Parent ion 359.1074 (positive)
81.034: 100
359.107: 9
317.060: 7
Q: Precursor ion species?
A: [M+H]+
Q: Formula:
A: C18H18N2O4S
Q: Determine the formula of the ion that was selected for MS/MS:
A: C18H19N2O4S+
Q: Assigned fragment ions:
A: 317.060 C15H13N2O4S+; 81.034 C5H5O+
Q: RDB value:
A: 11
Q: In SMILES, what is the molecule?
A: COC(=O)c1ccc2c(=O)n(Cc3ccco3)c(SC(C)C)nc2c1
Q: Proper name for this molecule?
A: methyl 3-[(furan-2-yl)methyl]-4-oxo-2-(propan-2-ylsulfanyl)-3,4-dihydroquinazoline-7-carboxylate
Q: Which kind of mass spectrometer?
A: Bruker timsTOF Pro 2
Q: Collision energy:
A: 20 eV
Q: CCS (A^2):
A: 184.4
